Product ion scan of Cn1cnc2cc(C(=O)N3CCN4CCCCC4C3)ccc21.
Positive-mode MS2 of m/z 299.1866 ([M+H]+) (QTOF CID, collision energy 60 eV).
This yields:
TALL at m/z 131.061 [C8H7N2+].
MEDIUM at m/z 116.037 [C7H4N2+] 159.056 [C9H7N2O+] 104.050 90.034 159.068.
SHORT at m/z 77.039 [C6H5+].
